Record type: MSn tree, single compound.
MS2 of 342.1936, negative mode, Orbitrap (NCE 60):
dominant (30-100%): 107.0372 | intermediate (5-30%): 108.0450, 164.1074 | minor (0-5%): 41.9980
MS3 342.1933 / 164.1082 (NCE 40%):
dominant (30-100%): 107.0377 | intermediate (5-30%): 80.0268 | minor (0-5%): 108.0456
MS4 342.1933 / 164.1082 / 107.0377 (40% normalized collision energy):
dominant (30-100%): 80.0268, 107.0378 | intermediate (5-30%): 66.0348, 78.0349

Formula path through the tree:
C18H24N5O2-, minus C8H10N4O gives C10H14NO-, minus C4H9 gives C6H5NO-
Adduct: [M-H]-
Formula: C18H25N5O2
Smiles: Cc1nc2n(n1)CC(NC(=O)Nc1cccc(OCC(C)C)c1)CC2
